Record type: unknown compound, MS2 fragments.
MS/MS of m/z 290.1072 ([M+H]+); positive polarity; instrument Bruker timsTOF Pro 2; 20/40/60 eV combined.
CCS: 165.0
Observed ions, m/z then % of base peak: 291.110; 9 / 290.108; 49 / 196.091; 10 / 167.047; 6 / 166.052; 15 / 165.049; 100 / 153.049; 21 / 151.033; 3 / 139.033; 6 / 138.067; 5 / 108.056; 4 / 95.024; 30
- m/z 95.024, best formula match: C4H3N2O+
- What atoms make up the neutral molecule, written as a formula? C13H15N5OS
- Assigned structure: Cc1cn2c(CN(C)C(=O)c3cc[nH]n3)c(C)nc2s1
